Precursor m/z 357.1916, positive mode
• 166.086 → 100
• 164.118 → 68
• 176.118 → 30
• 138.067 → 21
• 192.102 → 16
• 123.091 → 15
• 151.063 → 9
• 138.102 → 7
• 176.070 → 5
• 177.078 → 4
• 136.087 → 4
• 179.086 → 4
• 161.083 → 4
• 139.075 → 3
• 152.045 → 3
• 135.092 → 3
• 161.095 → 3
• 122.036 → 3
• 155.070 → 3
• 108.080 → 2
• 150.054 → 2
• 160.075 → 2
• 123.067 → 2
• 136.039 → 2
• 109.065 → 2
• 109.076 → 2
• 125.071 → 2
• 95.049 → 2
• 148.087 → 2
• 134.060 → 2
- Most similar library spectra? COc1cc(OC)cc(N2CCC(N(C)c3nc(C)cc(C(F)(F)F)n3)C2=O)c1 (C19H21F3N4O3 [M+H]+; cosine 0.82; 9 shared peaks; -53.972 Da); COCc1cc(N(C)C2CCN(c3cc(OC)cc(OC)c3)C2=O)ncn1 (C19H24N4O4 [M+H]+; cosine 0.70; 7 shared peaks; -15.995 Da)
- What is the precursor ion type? [M+H]+
- Proposed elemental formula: C19H24N4O3
- SMILES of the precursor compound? COc1cc(OC)cc(N2CCC(N(C)c3nc(C)cc(C)n3)C2=O)c1
- Which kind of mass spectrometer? Orbitrap ID-X
- CE: NCE 60%
